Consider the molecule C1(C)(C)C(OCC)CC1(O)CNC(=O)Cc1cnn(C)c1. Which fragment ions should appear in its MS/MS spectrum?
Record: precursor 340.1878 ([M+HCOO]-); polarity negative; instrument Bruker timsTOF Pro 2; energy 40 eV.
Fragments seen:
179.070, 5 <C10H11O3-> / 178.062, 100 <C8H8N3O2-> / 172.134, 10 <C9H18NO2-> / 126.093, 45 <C7H12NO-> / 121.055, 8 <C7H7NO-> / 121.040, 9 <C6H5N2O->
